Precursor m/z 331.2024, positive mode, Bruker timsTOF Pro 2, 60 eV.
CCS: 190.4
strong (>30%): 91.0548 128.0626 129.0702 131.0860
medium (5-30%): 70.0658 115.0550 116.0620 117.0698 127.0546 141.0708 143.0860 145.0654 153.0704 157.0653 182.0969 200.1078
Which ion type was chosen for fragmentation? [M+H]+
Interpreted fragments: 157.0653 C11H9O+, 131.0860 C10H11+, 129.0702 C10H9+, 128.0626 C10H8+, 127.0546 C10H7+, 116.0620 C9H8+, 115.0550 C9H7+, 91.0548 C7H7+
Which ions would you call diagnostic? 91.0548 = benzyl/tropylium
Formula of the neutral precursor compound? C19H26N2O3
Which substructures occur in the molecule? carboxylic acid; amide; tertiary amine; benzene ring; piperidine
What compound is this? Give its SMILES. O=C(CN1CCC(c2ccccc2C(=O)O)CC1)NCC1CCC1
